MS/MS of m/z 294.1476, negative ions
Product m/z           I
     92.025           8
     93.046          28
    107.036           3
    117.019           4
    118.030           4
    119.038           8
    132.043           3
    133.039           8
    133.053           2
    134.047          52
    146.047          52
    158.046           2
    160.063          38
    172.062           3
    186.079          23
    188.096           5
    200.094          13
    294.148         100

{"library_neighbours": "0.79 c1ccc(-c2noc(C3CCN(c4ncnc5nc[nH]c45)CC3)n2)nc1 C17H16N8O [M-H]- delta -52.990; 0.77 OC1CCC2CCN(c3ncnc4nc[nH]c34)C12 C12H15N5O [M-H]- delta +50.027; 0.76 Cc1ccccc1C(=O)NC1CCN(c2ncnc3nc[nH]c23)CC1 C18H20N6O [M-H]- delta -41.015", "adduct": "[M-H]-", "candidate_formulas": "C15H17N7 (+1.1 ppm), C12H26FN3S2 (-1.2 ppm), C11H22FN3O5 (+1.8 ppm); 20 CHNOPSFCl formulas within 10 ppm", "formula": "C15H17N7", "fragments": "160.063 C7H6N5-, 146.047 C6H4N5-, 134.047 C5H4N5-", "diagnostic_ions": "134.047 = deprotonated adenine", "smiles": "C1CN(c2ncnc3nc[nH]c23)CC1CNc1ccccn1", "instrument": "Bruker timsTOF Pro 2", "collision_energy": "40 eV", "ccs": "169.8"}
